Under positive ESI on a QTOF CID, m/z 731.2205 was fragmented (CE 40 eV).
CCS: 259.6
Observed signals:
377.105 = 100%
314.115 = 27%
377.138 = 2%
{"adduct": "[2M+Na]+", "neutral_mass": "354.1150", "formula": "C18H18N4O2S"}
